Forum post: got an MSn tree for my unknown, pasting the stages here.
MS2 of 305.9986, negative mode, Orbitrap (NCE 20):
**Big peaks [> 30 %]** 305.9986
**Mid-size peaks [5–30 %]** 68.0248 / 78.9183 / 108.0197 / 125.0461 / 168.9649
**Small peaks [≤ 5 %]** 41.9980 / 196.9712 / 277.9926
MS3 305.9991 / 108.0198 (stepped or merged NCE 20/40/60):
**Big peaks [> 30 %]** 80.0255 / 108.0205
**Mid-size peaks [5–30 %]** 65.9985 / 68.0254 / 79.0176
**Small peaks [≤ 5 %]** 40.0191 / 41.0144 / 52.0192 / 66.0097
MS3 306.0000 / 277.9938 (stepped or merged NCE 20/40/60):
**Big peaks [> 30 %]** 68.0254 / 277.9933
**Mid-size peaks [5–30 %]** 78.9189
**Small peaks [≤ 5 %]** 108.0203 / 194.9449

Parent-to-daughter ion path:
C11H9BrN5O-, minus C7H7BrN2 gives C4H2N3O-
C11H9BrN5O-, minus N2 gives C11H9BrN3O-
{"adduct": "[M-H]-", "formula": "C11H10BrN5O", "smiles": "O=C(Cn1cncn1)NN=Cc1cccc(Br)c1", "name": "N'-(3-bromobenzylidene)-2-(1H-1,2,4-triazol-1-yl)acetohydrazide"}
